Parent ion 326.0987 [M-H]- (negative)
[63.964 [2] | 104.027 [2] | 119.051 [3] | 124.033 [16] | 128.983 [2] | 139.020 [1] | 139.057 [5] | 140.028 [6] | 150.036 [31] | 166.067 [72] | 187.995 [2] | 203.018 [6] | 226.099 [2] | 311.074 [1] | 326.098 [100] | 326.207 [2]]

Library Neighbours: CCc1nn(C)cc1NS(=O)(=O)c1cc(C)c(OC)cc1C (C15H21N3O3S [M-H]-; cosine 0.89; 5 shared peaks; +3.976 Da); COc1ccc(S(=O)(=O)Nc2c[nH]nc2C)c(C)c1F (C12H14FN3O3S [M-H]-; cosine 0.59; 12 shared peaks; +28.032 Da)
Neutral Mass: 327.1053
Formula: C14H18FN3O3S
Fragments: 203.018 C8H8FO3S-, 140.028 C5H6N3S-, 139.057 C8H8FO-
Smiles: CCc1nn(C)cc1NS(=O)(=O)c1ccc(OC)c(F)c1C
Instrument: Bruker timsTOF Pro 2
Collision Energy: stepped 20/40/60 eV
Ccs: 174.6
